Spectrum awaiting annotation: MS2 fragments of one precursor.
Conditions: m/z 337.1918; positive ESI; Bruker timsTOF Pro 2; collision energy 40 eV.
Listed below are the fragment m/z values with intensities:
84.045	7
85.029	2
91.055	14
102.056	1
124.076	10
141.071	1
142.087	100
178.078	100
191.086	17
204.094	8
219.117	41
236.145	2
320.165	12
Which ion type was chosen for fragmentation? [M+H]+
Which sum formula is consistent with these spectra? C21H24N2O2
Functional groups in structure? amide; alcohol; primary amine; benzene ring
Write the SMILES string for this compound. NCC(O)CC(=O)NCC1CC2c3ccccc3C1c1ccccc12
Exam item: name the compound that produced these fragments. 4-amino-3-hydroxy-N-({tetracyclo[6.6.2.0^{2,7}.0^{9,14}]hexadeca-2,4,6,9,11,13-hexaen-15-yl}methyl)butanamide
